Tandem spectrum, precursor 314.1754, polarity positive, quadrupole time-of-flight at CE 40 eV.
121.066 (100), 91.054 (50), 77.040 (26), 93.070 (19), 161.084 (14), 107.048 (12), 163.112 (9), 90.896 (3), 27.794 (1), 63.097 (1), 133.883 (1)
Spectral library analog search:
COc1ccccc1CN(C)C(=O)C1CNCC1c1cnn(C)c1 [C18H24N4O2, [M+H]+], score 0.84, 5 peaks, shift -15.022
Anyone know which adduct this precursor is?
[M+H]+
What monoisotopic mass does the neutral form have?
313.1678
Which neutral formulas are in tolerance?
C19H23NO3 (+1.1 ppm), C17H25F2NS (+1.7 ppm), C13H24N5O2P (+4.3 ppm), C10H28N5O2PS (-6.4 ppm); 27 CHNOPSFCl formulas within 10 ppm
Elemental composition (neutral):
C19H23NO3
functional_groups:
amide, benzene ring
Can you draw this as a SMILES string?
CC(C)OCc1ccc(CNC(=O)COc2ccccc2)cc1
